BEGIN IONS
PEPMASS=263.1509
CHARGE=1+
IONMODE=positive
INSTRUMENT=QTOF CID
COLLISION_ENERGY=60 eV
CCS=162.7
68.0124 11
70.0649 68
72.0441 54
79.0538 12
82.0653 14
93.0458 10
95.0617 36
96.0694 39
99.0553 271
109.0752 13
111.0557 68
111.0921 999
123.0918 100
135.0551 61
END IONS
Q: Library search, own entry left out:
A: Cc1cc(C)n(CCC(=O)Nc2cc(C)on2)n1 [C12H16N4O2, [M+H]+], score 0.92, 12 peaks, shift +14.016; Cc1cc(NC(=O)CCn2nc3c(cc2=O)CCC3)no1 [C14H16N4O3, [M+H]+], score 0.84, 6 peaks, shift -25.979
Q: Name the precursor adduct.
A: [M+H]+
Q: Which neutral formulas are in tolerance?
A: C10H19FN4O3 (-1.9 ppm), C13H18N4O2 (+2.5 ppm), C12H23ClN2O2 (-4.5 ppm), C8H19ClN8 (+5.7 ppm); 8 CHNOPSFCl formulas within 10 ppm
Q: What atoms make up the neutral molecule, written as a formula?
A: C13H18N4O2
Q: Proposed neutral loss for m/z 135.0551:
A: C6H12N2O
Q: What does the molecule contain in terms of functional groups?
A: amide, pyrazole
Q: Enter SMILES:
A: Cc1cc(NC(=O)CCn2nc(C)c(C)c2C)no1
